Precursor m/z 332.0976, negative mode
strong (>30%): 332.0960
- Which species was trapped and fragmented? [M-H]-
- What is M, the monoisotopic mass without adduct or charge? 333.1048
- Formula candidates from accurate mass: C18H15N5S (+0.2 ppm), C10H25ClN3O3PS (+1.8 ppm), C16H17FN3O2P (+1.9 ppm), C11H18F3NO7 (+4.0 ppm); 33 CHNOPSFCl formulas within 5 ppm
- So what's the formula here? C18H15N5S
- Which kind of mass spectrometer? Orbitrap ID-X
- Which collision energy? NCE 20%
